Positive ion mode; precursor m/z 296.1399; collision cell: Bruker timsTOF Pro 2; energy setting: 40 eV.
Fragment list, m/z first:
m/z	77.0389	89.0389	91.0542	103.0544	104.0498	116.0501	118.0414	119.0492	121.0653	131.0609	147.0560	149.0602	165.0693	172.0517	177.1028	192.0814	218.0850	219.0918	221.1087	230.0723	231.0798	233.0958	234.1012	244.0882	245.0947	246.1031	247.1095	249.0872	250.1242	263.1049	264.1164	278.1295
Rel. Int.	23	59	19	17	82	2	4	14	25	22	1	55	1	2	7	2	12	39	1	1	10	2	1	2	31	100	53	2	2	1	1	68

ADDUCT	[M+H]+
NEUTRAL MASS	295.1321
PRECURSOR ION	C17H18N3O2+
FRAGMENTS	278.1295 C17H16N3O+, 246.1031 C16H12N3+, 149.0602 C9H9O2+, 104.0498 C7H6N+, 89.0389 C7H5+
NEUTRAL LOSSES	H2O (water) to 278.1295
DIAGNOSTIC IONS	91.0542 = benzyl/tropylium, 77.0389 = phenyl
FORMULA	C17H17N3O2
RDBE	11
GROUPS	amide, methoxy, benzene ring, pyrazole
SMILES	COCc1cccc(C(=O)Nc2ccc(C)c3cn[nH]c23)c1
NAME	3-(methoxymethyl)-N-(4-methyl-1H-indazol-7-yl)benzamide
